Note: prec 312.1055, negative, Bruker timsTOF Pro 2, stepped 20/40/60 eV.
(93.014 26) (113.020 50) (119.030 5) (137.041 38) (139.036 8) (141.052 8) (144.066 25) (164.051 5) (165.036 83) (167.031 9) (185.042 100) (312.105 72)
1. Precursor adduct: [M-H]-
2. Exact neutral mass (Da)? 313.1126
3. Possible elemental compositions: C15H17F2NO4 (+0.7 ppm), C9H19N3O9 (+2.1 ppm), C18H19NO2S (-2.8 ppm); 40 CHNOPSFCl formulas within 10 ppm
4. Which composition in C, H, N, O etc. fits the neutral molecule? C15H17F2NO4
5. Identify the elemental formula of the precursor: C15H16F2NO4-
6. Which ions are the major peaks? 167.031 C9H5F2O-, 164.051 C9H7FNO-, 144.066 C6H10NO3-, 141.052 C8H7F2-, 139.036 C8H5F2-, 119.030 C8H4F-, 113.020 C6H3F2-, 93.014 C6H2F-
7. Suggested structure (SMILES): O=C(O)CC1CN(C(=O)CCc2cc(F)ccc2F)CCO1
